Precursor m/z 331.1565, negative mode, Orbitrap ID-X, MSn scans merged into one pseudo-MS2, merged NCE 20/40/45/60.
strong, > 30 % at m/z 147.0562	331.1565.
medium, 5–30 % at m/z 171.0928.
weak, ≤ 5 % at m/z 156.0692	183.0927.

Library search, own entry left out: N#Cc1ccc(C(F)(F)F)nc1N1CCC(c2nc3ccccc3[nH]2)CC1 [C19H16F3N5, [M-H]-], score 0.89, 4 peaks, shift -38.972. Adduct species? [M-H]-. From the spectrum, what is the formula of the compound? C20H20N4O. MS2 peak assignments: 171.0928 C11H11N2-; 156.0692 C10H8N2-; 147.0562 C8H7N2O-. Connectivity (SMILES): Cc1ccc2oc(N3CCC(c4nc5ccccc5[nH]4)CC3)nc2c1.
